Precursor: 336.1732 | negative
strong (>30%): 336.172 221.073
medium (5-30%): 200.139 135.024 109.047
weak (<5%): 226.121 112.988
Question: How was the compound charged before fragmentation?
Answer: [M-H]-
Question: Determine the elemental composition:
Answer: C17H24FN3O3
Question: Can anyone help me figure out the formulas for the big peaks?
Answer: 221.073 C11H10FN2O2-; 200.139 C9H18N3O2-; 109.047 C7H6F-
Question: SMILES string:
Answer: COC1CCCN(C(=O)NCCNC(=O)Cc2ccc(F)cc2)C1
Question: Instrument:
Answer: Bruker timsTOF Pro 2
Question: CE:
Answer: stepped 20/40 eV
Question: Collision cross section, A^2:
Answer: 178.4
